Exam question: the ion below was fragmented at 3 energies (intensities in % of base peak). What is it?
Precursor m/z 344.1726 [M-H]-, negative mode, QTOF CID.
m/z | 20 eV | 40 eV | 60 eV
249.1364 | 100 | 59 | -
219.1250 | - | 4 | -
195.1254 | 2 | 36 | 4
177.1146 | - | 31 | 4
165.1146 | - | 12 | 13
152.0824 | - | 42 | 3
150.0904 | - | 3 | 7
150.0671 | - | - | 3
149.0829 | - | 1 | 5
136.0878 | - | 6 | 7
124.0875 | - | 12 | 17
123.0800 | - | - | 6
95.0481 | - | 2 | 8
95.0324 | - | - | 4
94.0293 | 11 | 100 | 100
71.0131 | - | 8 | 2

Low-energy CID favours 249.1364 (C12H17N4O2-), whereas high-energy CID favours 94.0293 (C5H4NO-).
1. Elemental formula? C17H23N5O3
2. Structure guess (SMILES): CCCc1n[nH]c(C2CN(C(=O)CCn3ccccc3=O)CCO2)n1
